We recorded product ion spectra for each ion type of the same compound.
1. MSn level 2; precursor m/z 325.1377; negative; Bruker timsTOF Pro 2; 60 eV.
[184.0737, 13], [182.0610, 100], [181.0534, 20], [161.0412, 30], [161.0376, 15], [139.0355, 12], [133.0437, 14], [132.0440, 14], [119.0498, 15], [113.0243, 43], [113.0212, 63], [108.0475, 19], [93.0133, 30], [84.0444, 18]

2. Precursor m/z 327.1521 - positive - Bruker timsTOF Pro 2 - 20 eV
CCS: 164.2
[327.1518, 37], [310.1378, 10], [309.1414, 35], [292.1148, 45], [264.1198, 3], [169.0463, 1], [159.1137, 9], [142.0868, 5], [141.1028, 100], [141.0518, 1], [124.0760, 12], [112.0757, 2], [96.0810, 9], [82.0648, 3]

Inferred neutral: 326.1450 from 325.1377 as [M-H]-; 326.1448 from 327.1521 as [M+H]+
{"formula": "C16H20F2N2O3", "fragments": "from the [M+H]+ precursor, 309.1414 C16H19F2N2O2+, 292.1148 C16H16F2NO2+, 159.1137 C7H15N2O2+, 141.1028 C7H13N2O+, 124.0760 C7H10NO+", "smiles": "C1CN(C(=O)CCc2cccc(F)c2F)CC(O)(CC(N)=O)C1"}
